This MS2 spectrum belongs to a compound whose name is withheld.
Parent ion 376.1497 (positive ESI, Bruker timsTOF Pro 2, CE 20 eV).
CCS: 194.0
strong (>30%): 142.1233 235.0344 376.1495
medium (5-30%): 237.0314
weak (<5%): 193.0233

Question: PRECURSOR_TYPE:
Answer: [M+H]+
Question: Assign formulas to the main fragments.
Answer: 235.0344 C11H8FN2OS+; 142.1233 C8H16NO+
Question: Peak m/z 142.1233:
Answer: C8H16NO+
Question: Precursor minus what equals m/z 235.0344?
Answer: C8H15NO
Question: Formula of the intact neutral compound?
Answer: C19H22FN3O2S
Question: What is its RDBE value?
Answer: 10
Question: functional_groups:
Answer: amide, thioether, benzene ring, morpholine, imidazole, aryl fluoride
Question: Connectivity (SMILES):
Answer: O=C(CSc1ncc(-c2ccc(F)cc2)[nH]1)N1CCOC2CCCCC21
